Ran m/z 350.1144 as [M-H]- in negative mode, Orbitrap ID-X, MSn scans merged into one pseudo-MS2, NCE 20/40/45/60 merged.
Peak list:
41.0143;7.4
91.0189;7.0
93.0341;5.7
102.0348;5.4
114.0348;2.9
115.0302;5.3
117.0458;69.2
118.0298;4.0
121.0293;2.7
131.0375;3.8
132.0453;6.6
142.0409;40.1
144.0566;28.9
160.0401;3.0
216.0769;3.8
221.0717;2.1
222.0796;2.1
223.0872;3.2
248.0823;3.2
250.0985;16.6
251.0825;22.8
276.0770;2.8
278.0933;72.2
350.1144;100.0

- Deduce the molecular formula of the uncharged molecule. C19H17N3O4
- Best-matching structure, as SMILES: CCOC(=O)c1nc(NCc2ccc3c(c2)OCO3)c2ccccc2n1
- Compound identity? ETHYL 4-{[(2H-1,3-BENZODIOXOL-5-YL)METHYL]AMINO}QUINAZOLINE-2-CARBOXYLATE
